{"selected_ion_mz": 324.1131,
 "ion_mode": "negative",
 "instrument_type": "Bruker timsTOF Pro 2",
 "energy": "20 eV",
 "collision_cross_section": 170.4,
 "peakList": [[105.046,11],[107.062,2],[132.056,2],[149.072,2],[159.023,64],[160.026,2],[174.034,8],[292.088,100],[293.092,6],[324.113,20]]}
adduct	[M-H]-
candidate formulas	C16H15F4N3 (+0.5 ppm), C13H19N5O3S (-1.5 ppm), C13H24FNO3S2 (+6.8 ppm), C9H20F4N3O3P (+7.8 ppm); 47 CHNOPSFCl formulas within 10 ppm
formula	C13H19N5O3S
precursor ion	C13H18N5O3S-
neutral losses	CH4O (methanol) to 292.088
smiles	COC1CC(c2ncc[nH]2)N(S(=O)(=O)c2cn(C)c(C)n2)C1
